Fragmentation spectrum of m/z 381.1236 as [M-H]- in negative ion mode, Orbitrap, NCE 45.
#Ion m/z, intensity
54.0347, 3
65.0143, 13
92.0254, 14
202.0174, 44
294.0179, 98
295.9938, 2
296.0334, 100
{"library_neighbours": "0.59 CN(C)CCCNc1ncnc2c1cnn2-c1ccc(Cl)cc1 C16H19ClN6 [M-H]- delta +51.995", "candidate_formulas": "C19H19ClN6O (0.0 ppm), C11H21Cl2FN10 (-0.8 ppm), C16H28ClO6P (-0.9 ppm), C9H25ClFN6O5P (+3.2 ppm), C13H20F6N2O4 (-4.8 ppm); 65 CHNOPSFCl formulas within 5 ppm", "formula": "C19H19ClN6O", "fragments": "296.0334 C14H7ClN5O-; 294.0179 C14H5ClN5O-; 92.0254 C4H2N3-", "class": "Organoheterocyclic compounds / Isoquinolines and derivatives", "smiles": "CC(CN(C)C)Oc1nc(Nc2cc3cccc(Cl)c3cn2)cnc1C#N"}
